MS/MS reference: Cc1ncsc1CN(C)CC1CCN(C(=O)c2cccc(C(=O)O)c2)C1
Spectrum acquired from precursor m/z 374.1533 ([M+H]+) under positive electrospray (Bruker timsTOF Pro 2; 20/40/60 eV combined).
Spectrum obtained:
85.012 (rel. 12); 112.022 (rel. 100); 121.029 (rel. 3); 149.024 (rel. 17); 263.140 (rel. 56); 374.154 (rel. 23)
Ion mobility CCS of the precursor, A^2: 180.9
